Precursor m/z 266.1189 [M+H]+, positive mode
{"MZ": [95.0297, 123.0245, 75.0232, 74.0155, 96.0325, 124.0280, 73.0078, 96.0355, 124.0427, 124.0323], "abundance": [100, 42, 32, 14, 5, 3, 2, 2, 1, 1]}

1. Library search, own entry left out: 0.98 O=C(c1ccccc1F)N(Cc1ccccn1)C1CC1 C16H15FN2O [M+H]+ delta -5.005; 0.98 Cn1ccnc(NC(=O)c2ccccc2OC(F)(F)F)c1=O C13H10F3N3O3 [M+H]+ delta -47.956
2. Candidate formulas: C14H16FNO3 (+0.8 ppm), C9H20ClN5S (-4.4 ppm), C17H15NO2 (+5.1 ppm); 17 CHNOPSFCl formulas within 10 ppm
3. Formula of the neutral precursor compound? C14H16FNO3
4. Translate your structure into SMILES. CC(CN(C(=O)c1ccccc1F)C1CC1)C(=O)O
5. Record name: 3-[N-cyclopropyl-1-(2-fluorophenyl)formamido]-2-methylpropanoic acid
6. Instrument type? Bruker timsTOF Pro 2
7. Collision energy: 60 eV
8. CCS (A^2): 153.0
